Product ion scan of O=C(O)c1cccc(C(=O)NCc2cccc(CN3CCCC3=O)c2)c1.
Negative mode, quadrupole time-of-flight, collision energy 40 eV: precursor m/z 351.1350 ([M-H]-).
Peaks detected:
84.045;100 <C4H6NO->,144.045;10 <C9H6NO->,174.092;9 <C11H12NO->,222.092;5 <C15H12NO->,229.098;6 <C13H13N2O2->,307.146;13 <C19H19N2O2->
CCS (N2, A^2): 187.0
